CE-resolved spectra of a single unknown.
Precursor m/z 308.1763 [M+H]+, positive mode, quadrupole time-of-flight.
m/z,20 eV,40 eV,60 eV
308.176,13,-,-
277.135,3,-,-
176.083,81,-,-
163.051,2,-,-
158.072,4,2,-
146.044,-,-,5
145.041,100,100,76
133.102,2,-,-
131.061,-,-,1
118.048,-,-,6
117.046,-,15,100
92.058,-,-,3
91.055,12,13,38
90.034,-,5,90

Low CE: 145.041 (C8H5N2O+) most intense. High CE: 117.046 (C7H5N2+) most intense.
{"fragments": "176.083 C9H10N3O+, 145.041 C8H5N2O+, 117.046 C7H5N2+, 91.055 C7H7+", "formula": "C19H21N3O", "smiles": "CCC(Cc1ccccc1)N(C)C(=O)c1cccc2cn[nH]c12", "name": "N-methyl-N-(1-phenylbutan-2-yl)-1H-indazole-7-carboxamide"}
